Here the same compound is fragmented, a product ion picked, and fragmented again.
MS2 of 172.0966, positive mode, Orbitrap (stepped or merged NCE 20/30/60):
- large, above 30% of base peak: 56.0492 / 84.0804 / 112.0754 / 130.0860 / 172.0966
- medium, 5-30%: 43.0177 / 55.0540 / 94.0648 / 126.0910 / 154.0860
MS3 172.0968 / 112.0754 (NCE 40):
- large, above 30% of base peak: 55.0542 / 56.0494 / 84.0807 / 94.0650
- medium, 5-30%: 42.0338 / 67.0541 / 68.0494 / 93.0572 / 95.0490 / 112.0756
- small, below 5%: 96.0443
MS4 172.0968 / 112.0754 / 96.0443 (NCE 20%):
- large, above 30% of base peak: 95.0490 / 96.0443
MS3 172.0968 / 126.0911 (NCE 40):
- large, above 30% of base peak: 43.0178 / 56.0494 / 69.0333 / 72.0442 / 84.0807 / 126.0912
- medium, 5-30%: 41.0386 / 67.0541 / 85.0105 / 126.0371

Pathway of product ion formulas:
C8H14NO3+, minus C2H4O2 gives C6H10NO+, minus CH4 gives C5H6NO+
C8H14NO3+, minus CH2O2 gives C7H12NO+
1. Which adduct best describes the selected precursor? [M+H]+
2. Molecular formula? C8H13NO3
3. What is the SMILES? CC(=O)N1CCC(C(=O)O)CC1
